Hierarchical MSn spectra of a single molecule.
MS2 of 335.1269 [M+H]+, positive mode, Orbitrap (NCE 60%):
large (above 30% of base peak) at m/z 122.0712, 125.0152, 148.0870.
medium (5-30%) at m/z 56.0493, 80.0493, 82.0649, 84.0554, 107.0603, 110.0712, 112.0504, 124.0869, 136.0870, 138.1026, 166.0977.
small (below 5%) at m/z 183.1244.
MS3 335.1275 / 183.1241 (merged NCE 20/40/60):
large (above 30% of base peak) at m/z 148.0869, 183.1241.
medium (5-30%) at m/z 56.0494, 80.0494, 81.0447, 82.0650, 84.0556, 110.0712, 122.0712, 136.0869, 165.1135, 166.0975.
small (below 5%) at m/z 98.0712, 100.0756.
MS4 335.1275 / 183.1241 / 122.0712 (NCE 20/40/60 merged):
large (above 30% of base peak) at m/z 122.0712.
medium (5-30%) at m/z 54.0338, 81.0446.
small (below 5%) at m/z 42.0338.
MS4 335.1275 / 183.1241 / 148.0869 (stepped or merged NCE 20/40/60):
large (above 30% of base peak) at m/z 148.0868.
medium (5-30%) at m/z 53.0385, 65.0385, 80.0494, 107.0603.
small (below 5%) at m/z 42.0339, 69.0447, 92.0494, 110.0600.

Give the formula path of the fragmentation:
C16H20ClN4O2+, minus C8H5ClO gives C8H15N4O+, minus C2H7NO gives C6H8N3+
C16H20ClN4O2+, minus C8H5ClO gives C8H15N4O+, minus H5NO gives C8H10N3+
{"formula": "C16H19ClN4O2", "smiles": "Cc1nc(C2CCC(CNC(=O)Cc3ccccc3Cl)O2)n[nH]1"}
